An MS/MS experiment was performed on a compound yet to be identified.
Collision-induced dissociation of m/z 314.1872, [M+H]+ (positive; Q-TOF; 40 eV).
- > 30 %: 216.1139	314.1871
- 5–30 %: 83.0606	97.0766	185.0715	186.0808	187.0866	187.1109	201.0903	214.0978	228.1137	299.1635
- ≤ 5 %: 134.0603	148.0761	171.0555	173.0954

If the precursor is [M+H]+, then M = 314.1872 - 1.0073 = 313.1799 Da.
At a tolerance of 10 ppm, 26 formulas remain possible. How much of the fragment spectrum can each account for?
C9H25FN7O2P +2.5 ppm, 84%
C18H23N3O2 +2.9 ppm, 96%
C13H24ClN7 +5.6 ppm, 74%
C11H20FN9O +7.8 ppm, 78%
On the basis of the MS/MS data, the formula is C18H23N3O2 (+2.9 ppm; 9 rings and double bonds).
Peak-by-peak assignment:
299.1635 C17H21N3O2+, loss of a methyl radical (CH3)
228.1137 C13H14N3O+, loss of C5H10O
216.1139 C12H14N3O+, loss of C6H10O
214.0978 C12H12N3O+, loss of C6H12O
185.0715 C11H9N2O+, loss of C7H15NO
Fragmentation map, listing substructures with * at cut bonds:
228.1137 *CN(C)c1ccnc(-c2ccc(OC)cc2)n1
216.1139 *N(C)c1ccnc(-c2ccc(OC)cc2)n1
214.0978 *N(C)c1ccnc(-c2ccc(OC)cc2)n1
185.0715 *c1ccnc(-c2ccc(OC)cc2)n1
We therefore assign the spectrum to COc1ccc(-c2nccc(N(C)CC3CCCOC3)n2)cc1, a compound of formula C18H23N3O2.
